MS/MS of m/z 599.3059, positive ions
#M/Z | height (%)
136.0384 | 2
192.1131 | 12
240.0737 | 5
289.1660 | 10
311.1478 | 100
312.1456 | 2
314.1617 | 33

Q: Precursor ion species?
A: [2M+Na]+
Q: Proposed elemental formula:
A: C15H20N4O2
Q: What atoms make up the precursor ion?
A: C30H40N8NaO4+
Q: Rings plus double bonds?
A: 8
Q: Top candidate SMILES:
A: c1ccncc1N1CCCC(NC(=O)NC(C)C=C)C1=O
Q: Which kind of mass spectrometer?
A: Bruker timsTOF Pro 2
Q: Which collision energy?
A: 40 eV
Q: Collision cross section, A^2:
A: 233.8
